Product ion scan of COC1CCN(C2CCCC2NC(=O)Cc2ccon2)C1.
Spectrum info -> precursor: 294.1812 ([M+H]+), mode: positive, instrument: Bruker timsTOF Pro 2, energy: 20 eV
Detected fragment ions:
intense [over 30%]: 193.0981 [C10H13N2O2+] 294.1822 [C15H24N3O3+]
moderate [5 to 30%]: 84.0818 [C5H10N+] 127.0509 [C5H7N2O2+]
faint [up to 5%]: 102.0921 [C5H12NO+] 110.0241 [C5H4NO2+] 185.1656 [C10H21N2O+]
CCS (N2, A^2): 167.7
